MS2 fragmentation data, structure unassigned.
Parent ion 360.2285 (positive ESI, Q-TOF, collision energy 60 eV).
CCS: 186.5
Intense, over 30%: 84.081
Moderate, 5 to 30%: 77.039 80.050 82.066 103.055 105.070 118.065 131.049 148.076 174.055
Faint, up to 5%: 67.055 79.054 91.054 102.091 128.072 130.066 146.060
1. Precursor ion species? [M+H]+
2. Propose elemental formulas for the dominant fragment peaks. 131.049 C9H7O+; 105.070 C8H9+; 103.055 C8H7+; 84.081 C5H10N+; 82.066 C5H8N+
3. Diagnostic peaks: 91.054 = benzyl/tropylium, 84.081 = tetrahydropyridinium (piperidine type), 77.039 = phenyl
4. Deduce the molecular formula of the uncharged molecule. C20H29N3O3
5. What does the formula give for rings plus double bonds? 8
6. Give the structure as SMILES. NC(=O)c1cccc(CCNC(=O)N2CCC(OC3CCCC3)CC2)c1
